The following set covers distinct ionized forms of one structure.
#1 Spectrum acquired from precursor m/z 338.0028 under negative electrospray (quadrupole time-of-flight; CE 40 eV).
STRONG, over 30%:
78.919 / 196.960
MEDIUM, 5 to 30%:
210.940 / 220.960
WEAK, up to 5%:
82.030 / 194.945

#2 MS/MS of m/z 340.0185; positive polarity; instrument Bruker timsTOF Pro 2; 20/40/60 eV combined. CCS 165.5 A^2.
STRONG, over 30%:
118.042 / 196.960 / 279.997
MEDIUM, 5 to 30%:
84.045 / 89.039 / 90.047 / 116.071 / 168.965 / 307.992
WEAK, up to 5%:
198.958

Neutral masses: 339.0101 from 338.0028 as [M-H]-, 339.0112 from 340.0185 as [M+H]+.
formula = C14H14BrNO4
fragments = from the [M-H]- precursor, 210.940 C8H4BrO2-; 196.960 C8H6BrO-; 82.030 C4H4NO-; 78.919 Br-
smiles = COC(=O)C1(NC(=O)C2COc3ccc(Br)cc32)CC1
